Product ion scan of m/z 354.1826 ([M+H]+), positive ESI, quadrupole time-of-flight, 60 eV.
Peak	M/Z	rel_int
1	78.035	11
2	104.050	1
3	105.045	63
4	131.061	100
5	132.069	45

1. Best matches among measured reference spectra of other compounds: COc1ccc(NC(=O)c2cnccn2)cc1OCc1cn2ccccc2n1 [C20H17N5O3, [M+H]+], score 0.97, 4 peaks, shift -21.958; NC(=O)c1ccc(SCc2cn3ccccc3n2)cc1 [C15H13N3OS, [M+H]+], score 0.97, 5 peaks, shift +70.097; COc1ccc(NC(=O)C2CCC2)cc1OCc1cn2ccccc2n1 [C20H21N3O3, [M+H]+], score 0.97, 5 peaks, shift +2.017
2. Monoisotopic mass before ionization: 353.1739
3. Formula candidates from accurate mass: C11H25FN7O3P (+3.6 ppm), C20H23N3O3 (+3.9 ppm), C13H20FN9O2 (+8.3 ppm), C17H25ClFN5 (-8.3 ppm); 43 CHNOPSFCl formulas within 10 ppm
4. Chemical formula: C20H23N3O3
5. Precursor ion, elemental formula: C20H24N3O3+
6. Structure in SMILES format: CCC(C)C(=O)Nc1ccc(OC)c(OCc2cn3ccccc3n2)c1
